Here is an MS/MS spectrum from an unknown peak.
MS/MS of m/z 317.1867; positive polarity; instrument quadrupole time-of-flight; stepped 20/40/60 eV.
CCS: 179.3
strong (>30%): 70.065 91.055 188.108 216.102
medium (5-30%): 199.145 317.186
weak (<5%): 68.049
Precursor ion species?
[M+H]+
MolecularFormula:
C18H24N2O3
SMILES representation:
O=C(NC1CCOCC1)C1CCCN1C(=O)Cc1ccccc1
Identify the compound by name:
N-(oxan-4-yl)-1-(2-phenylacetyl)pyrrolidine-2-carboxamide
